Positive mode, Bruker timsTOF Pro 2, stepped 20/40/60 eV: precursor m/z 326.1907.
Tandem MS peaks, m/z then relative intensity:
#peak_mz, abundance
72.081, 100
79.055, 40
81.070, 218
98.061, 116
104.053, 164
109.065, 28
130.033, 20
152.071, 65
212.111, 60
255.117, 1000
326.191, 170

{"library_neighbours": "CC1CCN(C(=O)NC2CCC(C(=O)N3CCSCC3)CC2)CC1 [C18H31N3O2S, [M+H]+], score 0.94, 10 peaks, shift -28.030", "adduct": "[M+H]+", "formula": "C16H27N3O2S", "fragments": "255.117 C12H19N2O2S+; 104.053 C4H10NS+; 81.070 C6H9+", "smiles": "O=C(NC1CCC(C(=O)N2CCSCC2)CC1)N1CCCC1"}
